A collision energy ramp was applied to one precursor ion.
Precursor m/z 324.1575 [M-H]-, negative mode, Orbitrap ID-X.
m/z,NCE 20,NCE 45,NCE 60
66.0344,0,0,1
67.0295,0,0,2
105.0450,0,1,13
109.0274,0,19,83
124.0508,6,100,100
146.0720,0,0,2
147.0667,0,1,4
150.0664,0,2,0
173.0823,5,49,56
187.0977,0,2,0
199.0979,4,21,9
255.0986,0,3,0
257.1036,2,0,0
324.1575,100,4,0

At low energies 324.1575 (C16H18N7O-) dominates the spectrum; 124.0508 (C5H6N3O-) does so at high energies.
Fragments: 199.0979 C11H11N4-; 173.0823 C9H9N4-; 124.0508 C5H6N3O-; 105.0450 C6H5N2-
Formula: C16H19N7O
Smiles: COc1cc(N2CCN(c3ncnc4cc(C)[nH]c34)CC2)ncn1
